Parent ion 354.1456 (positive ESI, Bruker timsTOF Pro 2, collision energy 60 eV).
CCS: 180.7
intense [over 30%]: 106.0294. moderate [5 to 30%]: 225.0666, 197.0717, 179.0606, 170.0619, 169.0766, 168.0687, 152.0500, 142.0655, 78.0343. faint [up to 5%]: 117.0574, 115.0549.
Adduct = [M+H]+
Formula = C19H19N3O4
Precursor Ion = C19H20N3O4+
Fragments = 197.0717 C12H9N2O+, 170.0619 C11H8NO+, 169.0766 C11H9N2+, 106.0294 C6H4NO+, 78.0343 C5H4N+
Rdbe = 12
Smiles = O=C(Nc1cccc(C(=O)N2CCCCC2C(=O)O)c1)c1cccnc1
